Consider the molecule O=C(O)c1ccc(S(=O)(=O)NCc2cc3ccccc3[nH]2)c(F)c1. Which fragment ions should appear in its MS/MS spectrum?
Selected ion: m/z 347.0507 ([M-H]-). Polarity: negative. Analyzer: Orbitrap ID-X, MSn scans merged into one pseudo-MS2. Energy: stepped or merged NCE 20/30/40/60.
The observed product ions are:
strong (>30%): 77.965 [NO2S-] 110.041 153.997 [C6H4NO2S-] 174.003 [C6H5FNO2S-]
medium (5-30%): 154.031 217.993 [C7H5FNO4S-] 219.093 283.055 [C15H11N2O2S-]
